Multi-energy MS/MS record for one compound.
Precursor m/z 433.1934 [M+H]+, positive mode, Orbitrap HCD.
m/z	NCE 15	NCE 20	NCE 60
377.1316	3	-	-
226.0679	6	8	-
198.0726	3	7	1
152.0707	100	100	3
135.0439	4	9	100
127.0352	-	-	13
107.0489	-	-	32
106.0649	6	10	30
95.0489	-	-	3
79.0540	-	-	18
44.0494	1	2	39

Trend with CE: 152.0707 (C8H10NO2+) dominant early, 135.0439 (C8H7O2+) dominant late.
{"fragments": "152.0707 C8H10NO2+, 135.0439 C8H7O2+, 127.0352 C7H5F2+, 107.0489 C7H7O+, 106.0649 C7H8N+, 79.0540 C6H7+, 44.0494 C2H6N+", "formula": "C23H26F2N2O4", "smiles": "CC(NC(=O)Cc1cc(F)cc(F)c1)C(=O)NC(C(=O)OC(C)(C)C)c1ccccc1", "name": "dapt"}
